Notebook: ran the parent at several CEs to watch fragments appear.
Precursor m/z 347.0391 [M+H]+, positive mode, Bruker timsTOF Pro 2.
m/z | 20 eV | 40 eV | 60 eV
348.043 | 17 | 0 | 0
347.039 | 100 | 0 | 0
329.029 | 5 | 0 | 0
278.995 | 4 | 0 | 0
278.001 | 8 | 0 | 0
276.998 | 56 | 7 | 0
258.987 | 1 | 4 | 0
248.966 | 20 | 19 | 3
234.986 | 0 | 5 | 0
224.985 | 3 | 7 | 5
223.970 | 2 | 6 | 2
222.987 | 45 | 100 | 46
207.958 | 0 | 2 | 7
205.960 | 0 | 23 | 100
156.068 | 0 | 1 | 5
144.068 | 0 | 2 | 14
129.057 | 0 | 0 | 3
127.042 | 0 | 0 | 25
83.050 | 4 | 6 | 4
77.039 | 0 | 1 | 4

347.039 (C16H16BrN2O2+) rules the low-energy spectrum, and 205.960 (C9H5BrN+) rules the high-energy one.
Exercise: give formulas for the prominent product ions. 276.998 C12H10BrN2O+; 248.966 C10H6BrN2O+; 222.987 C9H8BrN2+; 205.960 C9H5BrN+; 144.068 C9H8N2+; 127.042 C9H5N+. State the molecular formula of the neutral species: C16H15BrN2O2. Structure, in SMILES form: O=C(Nc1nccc2cc(Br)ccc12)C1CC12CCOC2.
